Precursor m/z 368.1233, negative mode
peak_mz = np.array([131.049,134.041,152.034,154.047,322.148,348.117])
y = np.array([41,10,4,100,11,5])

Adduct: [M-H]-
Neutral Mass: 369.1300
Formula: C17H18F3N3O3
Smiles: O=C(NCC(F)(F)c1cccc(F)c1)Nc1cc(C2CCOCC2)on1
Instrument: Bruker timsTOF Pro 2
Collision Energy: 40 eV
Ccs: 197.0
